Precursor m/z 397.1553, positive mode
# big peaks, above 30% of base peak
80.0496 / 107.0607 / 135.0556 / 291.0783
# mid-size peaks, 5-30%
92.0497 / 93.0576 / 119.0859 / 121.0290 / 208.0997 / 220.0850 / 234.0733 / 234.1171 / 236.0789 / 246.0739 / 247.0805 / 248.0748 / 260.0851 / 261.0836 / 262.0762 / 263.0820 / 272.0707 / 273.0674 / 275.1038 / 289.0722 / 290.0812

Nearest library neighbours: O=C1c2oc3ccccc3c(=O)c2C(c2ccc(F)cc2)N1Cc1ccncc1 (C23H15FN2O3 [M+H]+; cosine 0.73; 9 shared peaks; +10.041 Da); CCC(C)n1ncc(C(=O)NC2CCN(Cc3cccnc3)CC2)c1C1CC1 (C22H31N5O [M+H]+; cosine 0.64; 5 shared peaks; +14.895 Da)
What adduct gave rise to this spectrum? [M+H]+
Anyone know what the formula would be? C25H20N2O3
What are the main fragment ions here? 291.0783 C17H11N2O3+; 107.0607 C6H7N2+; 80.0496 C5H6N+
SMILES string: CCc1ccc(C2c3c(oc4ccccc4c3=O)C(=O)N2Cc2ccncc2)cc1
Which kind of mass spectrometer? Bruker timsTOF Pro 2
Which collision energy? 60 eV
Collision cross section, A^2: 200.6
